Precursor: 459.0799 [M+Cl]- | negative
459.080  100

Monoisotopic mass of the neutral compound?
424.1111
Elemental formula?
C21H25ClO5S
Looking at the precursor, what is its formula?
C21H25Cl2O5S-
Instrument:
Orbitrap ID-X
Energy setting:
stepped or merged NCE 15/20/60
